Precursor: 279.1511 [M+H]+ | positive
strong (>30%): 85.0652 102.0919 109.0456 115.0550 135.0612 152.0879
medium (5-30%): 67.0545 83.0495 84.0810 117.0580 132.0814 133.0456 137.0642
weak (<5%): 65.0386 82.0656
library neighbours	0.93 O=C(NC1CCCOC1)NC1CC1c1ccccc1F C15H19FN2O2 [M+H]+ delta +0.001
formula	C15H19FN2O2
smiles	O=C(NCC1CCCO1)NC1CC1c1ccccc1F
instrument	Bruker timsTOF Pro 2
collision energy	40 eV
ccs	161.6
